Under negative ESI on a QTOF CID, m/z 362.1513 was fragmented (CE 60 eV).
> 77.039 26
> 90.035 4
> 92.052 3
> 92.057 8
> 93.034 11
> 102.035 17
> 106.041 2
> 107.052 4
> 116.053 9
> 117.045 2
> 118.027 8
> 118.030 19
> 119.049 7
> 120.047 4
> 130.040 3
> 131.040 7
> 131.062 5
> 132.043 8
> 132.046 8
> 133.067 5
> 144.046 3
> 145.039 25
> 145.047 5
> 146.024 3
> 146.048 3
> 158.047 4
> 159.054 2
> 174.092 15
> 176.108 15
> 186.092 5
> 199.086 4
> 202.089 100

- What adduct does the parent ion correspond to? [M-H]-
- Formulas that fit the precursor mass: C21H21N3O3 (+0.8 ppm), C18H25ClF3NO (+2.5 ppm), C15H26ClN3O5 (+6.8 ppm); 69 CHNOPSFCl formulas within 10 ppm
- Provide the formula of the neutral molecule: C21H21N3O3
- What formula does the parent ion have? C21H20N3O3-
- Proposed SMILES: Cn1nc(C(=O)N2CCCCC2c2cccc(O)c2)c(=O)c2ccccc21
